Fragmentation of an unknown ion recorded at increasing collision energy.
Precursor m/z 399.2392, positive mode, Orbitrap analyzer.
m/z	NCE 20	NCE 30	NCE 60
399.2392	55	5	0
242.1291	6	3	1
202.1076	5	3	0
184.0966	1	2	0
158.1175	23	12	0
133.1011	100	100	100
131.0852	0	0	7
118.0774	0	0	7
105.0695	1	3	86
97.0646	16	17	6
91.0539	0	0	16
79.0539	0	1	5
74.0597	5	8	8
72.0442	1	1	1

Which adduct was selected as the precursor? [M+H]+. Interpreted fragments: 158.1175 C8H16NO2+; 133.1011 C10H13+; 105.0695 C8H9+; 97.0646 C6H9O+; 91.0539 C7H7+. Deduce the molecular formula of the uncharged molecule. C22H30N4O3. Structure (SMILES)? CC(C)c1ccc(Cn2nccc2NC(=O)N2CCOC3(CCCOC3)C2)cc1.
